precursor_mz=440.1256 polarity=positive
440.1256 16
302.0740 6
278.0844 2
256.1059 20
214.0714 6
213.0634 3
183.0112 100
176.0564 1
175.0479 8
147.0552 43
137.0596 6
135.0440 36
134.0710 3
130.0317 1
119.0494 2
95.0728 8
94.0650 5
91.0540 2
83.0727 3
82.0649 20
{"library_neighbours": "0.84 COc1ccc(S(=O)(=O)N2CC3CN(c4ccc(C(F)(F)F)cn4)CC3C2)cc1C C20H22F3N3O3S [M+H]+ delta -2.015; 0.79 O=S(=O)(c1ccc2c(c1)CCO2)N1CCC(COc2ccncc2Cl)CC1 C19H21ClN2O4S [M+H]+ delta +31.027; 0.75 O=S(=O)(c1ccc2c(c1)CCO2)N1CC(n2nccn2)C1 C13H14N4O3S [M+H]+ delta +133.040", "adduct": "[M+H]+", "formula": "C20H20F3N3O3S", "diagnostic_ions": "91.0540 = benzyl/tropylium", "groups": "sulfonamide; benzene ring; pyridine; pyrrolidine; trifluoromethyl", "smiles": "O=S(=O)(c1ccc2c(c1)CCO2)N1CCC2CN(c3ccc(C(F)(F)F)cn3)CC21", "name": "2-[1-(2,3-dihydro-1-benzofuran-5-sulfonyl)-octahydropyrrolo[2,3-c]pyrrol-5-yl]-5-(trifluoromethyl)pyridine", "instrument": "Orbitrap ID-X", "collision_energy": "NCE 45"}
